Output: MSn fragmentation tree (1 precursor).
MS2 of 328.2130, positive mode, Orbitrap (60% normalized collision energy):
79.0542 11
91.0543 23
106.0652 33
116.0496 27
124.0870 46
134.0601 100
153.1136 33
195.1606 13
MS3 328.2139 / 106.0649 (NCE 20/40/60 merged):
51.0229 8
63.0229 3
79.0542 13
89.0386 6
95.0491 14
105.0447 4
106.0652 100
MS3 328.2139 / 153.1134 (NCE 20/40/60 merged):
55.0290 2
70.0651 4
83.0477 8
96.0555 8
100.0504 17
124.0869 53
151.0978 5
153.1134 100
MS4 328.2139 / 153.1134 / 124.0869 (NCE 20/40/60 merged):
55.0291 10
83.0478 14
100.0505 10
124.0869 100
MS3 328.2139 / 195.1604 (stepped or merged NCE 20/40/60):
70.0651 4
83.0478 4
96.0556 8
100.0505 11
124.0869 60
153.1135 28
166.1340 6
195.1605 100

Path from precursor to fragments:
C18H26N5O+, minus C11H18N4O gives C7H8N+
C18H26N5O+, minus C11H13NO gives C7H13N4+, minus CH3N gives C6H10N3+
C18H26N5O+, minus C8H7NO gives C10H19N4+
1. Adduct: [M+H]+
2. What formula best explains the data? C18H25N5O
3. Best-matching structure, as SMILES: CNc1ccccc1C(=O)N1CCCC(c2nncn2C(C)C)C1
